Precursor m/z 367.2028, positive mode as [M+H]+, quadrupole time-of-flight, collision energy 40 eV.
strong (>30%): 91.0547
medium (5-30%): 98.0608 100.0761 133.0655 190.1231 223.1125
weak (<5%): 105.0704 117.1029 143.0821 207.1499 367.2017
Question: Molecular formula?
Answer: C22H26N2O3
Question: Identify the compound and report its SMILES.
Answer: O=C(NCC1CN(Cc2ccccc2)CCO1)C1COc2ccccc2C1
